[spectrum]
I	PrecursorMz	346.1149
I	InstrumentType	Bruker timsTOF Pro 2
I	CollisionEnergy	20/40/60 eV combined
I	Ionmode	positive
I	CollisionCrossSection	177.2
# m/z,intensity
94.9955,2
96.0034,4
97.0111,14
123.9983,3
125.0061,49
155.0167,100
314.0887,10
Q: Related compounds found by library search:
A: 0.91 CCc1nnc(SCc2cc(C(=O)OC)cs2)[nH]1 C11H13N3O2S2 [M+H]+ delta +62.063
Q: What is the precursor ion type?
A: [M+H]+
Q: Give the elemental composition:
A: C15H23NO4S2
Q: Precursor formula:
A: C15H24NO4S2+
Q: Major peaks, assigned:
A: 155.0167 C7H7O2S+, 125.0061 C6H5OS+, 97.0111 C5H5S+
Q: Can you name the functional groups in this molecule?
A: amide; sulfone; methoxy; thiophene
Q: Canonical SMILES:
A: COCc1csc(C(=O)N2CCS(=O)(=O)CC2C(C)(C)C)c1
